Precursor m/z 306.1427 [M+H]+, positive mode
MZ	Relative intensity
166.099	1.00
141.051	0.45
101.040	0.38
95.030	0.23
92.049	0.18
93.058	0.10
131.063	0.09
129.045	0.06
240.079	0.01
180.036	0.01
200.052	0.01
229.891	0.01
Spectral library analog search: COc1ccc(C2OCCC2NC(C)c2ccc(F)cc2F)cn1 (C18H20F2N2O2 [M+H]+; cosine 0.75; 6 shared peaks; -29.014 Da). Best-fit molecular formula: C16H17F2N3O. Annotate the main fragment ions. 166.099 C8H12N3O+; 141.051 C8H7F2+; 92.049 C6H6N+. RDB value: 9. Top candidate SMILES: CC(NCC(=O)NCc1cccnc1)c1ccc(F)c(F)c1. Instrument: Bruker timsTOF Pro 2. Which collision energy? 20/40/60 eV combined.
